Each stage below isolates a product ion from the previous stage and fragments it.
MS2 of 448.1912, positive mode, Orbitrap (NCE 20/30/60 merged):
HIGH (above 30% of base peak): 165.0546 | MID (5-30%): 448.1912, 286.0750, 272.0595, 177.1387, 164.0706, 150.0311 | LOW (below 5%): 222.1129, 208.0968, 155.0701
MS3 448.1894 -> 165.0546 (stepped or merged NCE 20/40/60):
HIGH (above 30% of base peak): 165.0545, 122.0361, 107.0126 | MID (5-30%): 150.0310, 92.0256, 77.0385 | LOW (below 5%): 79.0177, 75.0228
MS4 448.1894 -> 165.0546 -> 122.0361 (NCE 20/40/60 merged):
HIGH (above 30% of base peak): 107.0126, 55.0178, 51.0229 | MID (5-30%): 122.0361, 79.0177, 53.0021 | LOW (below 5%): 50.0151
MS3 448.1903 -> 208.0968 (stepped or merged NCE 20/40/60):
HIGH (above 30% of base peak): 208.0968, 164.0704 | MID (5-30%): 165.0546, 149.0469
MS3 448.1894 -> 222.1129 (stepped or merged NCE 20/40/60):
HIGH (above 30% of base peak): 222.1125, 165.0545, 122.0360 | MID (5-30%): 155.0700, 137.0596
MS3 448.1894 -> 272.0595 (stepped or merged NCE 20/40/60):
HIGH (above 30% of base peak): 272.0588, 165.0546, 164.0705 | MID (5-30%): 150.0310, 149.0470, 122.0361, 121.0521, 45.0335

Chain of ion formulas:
C22H30N3O5S+ -(C13H21N3O2S)-> C9H9O3+ -(C2H3O)-> C7H6O2+
C22H30N3O5S+ -(C11H16N2O2S)-> C11H14NO3+
C22H30N3O5S+ -(C11H16N2)-> C11H14NO5S+
- Adduct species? [M+H]+
- Candidate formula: C22H29N3O5S
- Output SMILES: C(CNC(=O)c1c(OC)cccc1OC)S(=O)(=O)N1CCN(Cc2ccccc2)CC1
